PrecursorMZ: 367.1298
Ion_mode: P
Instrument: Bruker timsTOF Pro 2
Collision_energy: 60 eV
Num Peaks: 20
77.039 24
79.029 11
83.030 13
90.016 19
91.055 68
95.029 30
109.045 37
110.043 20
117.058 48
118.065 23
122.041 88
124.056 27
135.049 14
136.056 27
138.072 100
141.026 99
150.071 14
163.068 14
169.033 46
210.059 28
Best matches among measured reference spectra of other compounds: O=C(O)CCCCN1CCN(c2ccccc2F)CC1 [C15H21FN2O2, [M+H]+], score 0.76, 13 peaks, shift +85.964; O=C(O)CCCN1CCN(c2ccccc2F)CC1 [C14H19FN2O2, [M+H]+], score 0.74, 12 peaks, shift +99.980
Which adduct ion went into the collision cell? [M+H]+
Monoisotopic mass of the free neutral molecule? 366.1216
Formula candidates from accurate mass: C10H19FN8O4S (-2.4 ppm), C16H14F4N6 (+2.5 ppm), C10H25ClF2N6S2 (-3.7 ppm), C24H18N2S (+9.4 ppm); 116 CHNOPSFCl formulas within 10 ppm
What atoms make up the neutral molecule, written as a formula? C16H14F4N6
Major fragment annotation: 169.033 C6H3F2N4+; 138.072 C8H9FN+; 122.041 C7H5FN+; 109.045 C7H6F+; 95.029 C6H4F+
Compute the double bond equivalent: 11
Suggested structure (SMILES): Fc1ccccc1N1CCN(c2ccc3nnc(C(F)(F)F)n3n2)CC1
